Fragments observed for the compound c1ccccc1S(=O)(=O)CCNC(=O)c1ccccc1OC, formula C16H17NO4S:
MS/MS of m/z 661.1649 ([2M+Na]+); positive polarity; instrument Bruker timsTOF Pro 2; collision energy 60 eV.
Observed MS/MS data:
* 178.087;54 [C10H12NO2+]
* 200.068;20 [C10H11NNaO2+]
* 342.078;100 [C16H17NNaO4S+]
Ion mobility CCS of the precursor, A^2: 252.3
